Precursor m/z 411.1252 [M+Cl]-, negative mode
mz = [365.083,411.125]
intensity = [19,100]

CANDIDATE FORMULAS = C12H25N8O2PS (-0.2 ppm), C13H25ClN8OS (-0.7 ppm), C18H24N4O3S (-3.0 ppm); 49 CHNOPSFCl formulas within 5 ppm
FORMULA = C18H24N4O3S
PRECURSOR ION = C18H24ClN4O3S-
SMILES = Cn1cnc(S(=O)(=O)N2CCC(C(=O)NCCc3ccccc3)CC2)c1
INSTRUMENT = Orbitrap ID-X
COLLISION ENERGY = merged NCE 15/20/60
